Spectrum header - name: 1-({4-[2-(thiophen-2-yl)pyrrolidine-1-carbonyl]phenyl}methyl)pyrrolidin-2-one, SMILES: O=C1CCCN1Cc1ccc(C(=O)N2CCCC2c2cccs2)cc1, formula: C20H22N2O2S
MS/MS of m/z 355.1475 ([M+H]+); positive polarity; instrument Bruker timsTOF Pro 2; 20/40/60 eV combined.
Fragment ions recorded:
89.039;7.8 "C7H5+"
91.055;5.0 "C7H7+"
97.011;2.7 "C5H5S+"
105.034;2.6 "C7H5O+"
106.066;2.1 "C7H8N+"
137.042;4.2 "C8H9S+"
174.092;9.4 "C11H12NO+"
202.087;100.0 "C12H12NO2+"
271.144;6.7 "C16H19N2O2+"
355.147;6.1 "C20H23N2O2S+"
